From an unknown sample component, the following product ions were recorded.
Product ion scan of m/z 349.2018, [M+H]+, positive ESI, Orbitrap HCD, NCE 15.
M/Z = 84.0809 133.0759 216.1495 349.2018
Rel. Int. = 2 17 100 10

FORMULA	C21H24N4O
SMILES	Cn1c(C2CCCCN2C(=O)NCc2ccccc2)nc2ccccc21
